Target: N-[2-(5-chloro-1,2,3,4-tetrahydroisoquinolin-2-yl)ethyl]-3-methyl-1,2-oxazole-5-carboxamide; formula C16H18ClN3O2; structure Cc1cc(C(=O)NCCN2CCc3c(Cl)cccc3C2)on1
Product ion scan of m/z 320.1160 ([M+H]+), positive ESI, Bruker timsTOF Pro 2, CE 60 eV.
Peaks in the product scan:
major (30-100%): [82.029 [C4H4NO+] 110.024 [C5H4NO2+]]
moderate (5-30%): [72.046 [C3H6NO+] 115.055 [C9H7+] 116.062 [C9H8+] 153.067]
minor (0-5%): [139.032 [C8H8Cl+] 144.081 [C10H10N+]]
